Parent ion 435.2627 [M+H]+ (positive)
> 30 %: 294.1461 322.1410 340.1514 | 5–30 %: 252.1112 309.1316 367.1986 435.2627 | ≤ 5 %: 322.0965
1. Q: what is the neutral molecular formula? C23H30N8O
2. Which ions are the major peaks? 367.1986 C18H23N8O+; 322.1410 C16H16N7O+; 294.1461 C15H16N7+
3. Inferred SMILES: CN(C)C(=O)c1cc2cnc(Nc3ccc(N4CCNCC4)cn3)nc2n1C1CCCC1
4. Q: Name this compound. Ribociclib
5. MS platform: Orbitrap ID-X
6. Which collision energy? NCE 45
